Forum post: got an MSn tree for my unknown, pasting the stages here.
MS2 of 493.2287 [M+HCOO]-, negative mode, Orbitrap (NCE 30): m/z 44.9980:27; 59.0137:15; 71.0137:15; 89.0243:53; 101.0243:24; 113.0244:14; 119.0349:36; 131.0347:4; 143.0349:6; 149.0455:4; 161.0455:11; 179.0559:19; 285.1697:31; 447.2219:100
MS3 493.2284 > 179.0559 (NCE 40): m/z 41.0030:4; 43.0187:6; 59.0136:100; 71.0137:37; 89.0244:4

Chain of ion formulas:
C22H37O12- -(C16H26O6)-> C6H11O6-
Predicted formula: C21H36O10
Which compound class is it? Lipids and lipid-like molecules > Prenol lipids > Terpene glycosides
Exam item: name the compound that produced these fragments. Atractyloside A
Which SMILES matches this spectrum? CC(C)(OC1OC(CO)C(O)C(O)C1O)C1CCC(O)(CO)C2CC(=O)C(C)(O)C2C1
